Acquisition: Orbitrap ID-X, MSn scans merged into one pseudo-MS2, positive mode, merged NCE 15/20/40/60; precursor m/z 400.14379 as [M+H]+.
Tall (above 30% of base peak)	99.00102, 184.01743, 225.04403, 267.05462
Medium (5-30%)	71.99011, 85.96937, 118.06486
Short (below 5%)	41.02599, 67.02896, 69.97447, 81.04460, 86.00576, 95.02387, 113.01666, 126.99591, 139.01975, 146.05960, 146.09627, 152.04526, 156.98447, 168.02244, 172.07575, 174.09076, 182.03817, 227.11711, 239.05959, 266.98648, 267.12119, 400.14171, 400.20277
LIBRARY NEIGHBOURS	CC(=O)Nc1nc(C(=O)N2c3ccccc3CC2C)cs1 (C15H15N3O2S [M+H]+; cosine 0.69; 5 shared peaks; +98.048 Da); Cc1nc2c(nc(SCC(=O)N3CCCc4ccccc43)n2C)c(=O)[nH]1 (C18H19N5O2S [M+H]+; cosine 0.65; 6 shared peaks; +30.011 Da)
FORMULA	C19H21N5O3S
PRECURSOR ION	C19H22N5O3S+
FRAGMENTS	267.05462 C10H11N4O3S+; 225.04403 C8H9N4O2S+; 118.06486 C8H8N+; 85.96937 C2NOS+; 71.99011 C2H2NS+
SMILES	Cn1c(=O)c2nc(SCC(=O)N3CCCc4ccccc43)n(C)c2n(C)c1=O
